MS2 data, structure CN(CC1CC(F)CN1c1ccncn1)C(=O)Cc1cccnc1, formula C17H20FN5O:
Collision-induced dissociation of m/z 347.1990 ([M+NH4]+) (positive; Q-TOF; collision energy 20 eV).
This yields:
- HIGH: 174.092 [C11H12NO+],216.102 [C11H12N4O+]
- MID: 329.187,132.081,347.197
Ion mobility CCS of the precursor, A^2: 186.0
